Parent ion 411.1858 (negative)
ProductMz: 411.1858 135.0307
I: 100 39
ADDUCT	[M+Cl]-
NEUTRAL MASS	376.2162
CANDIDATE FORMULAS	C12H31F2N6O3P (+0.2 ppm), C21H29FN2O3 (+0.5 ppm), C16H30ClFN6O (+2.7 ppm); 24 CHNOPSFCl formulas within 5 ppm
FORMULA	C21H29FN2O3
INSTRUMENT	Orbitrap ID-X
COLLISION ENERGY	merged NCE 20/30/60
